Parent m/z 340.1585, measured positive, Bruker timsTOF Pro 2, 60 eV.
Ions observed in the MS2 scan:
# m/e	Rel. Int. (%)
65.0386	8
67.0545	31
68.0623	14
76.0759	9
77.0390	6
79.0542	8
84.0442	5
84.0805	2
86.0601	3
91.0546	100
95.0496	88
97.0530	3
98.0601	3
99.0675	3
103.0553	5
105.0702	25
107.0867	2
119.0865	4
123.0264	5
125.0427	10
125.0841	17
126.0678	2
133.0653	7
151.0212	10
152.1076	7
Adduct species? [M+H]+
Q: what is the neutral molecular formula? C17H25NO4S
Which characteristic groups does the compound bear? amide, sulfone, alcohol, benzene ring
Enter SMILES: Cc1ccc(C)c(S(=O)(=O)C2(C(=O)NCCCO)CCCC2)c1
